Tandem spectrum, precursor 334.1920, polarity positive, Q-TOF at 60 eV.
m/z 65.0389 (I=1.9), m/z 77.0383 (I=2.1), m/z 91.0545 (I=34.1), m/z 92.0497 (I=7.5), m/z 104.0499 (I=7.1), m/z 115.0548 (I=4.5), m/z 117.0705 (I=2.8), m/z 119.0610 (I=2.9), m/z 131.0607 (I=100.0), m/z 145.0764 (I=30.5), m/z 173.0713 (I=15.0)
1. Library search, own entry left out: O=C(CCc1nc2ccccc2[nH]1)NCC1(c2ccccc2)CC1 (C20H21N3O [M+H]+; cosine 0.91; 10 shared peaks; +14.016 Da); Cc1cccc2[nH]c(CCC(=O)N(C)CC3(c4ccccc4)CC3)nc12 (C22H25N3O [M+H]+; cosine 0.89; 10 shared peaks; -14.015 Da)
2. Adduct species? [M+H]+
3. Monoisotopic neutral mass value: 333.1841
4. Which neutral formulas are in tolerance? C21H23N3O (+1.8 ppm), C10H26ClF2N7O (-2.5 ppm), C14H20FN9 (+6.5 ppm), C8H25F2N9OS (-7.1 ppm), C12H26F3N3O4 (-8.5 ppm); 26 CHNOPSFCl formulas within 10 ppm
5. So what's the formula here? C21H23N3O
6. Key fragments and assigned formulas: 173.0713 C10H9N2O+, 145.0764 C9H9N2+, 131.0607 C8H7N2+, 92.0497 C6H6N+, 91.0545 C7H7+
7. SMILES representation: N(CC1(c2ccccc2)CCC1)C(=O)CCc1nc2ccccc2[nH]1
